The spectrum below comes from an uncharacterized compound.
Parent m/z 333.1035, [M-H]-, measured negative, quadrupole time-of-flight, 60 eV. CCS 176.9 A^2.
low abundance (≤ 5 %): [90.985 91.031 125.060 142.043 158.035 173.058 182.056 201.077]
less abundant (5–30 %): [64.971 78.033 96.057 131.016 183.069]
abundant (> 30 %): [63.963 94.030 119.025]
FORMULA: C15H18N4O3S
RDBE: 9
GROUPS: aniline nitrogen; sulfonamide; pyridine; pyrazole; alkyne
SMILES: C#CCCCS(=O)(=O)Nc1c(C)nn(C)c1Oc1cccnc1
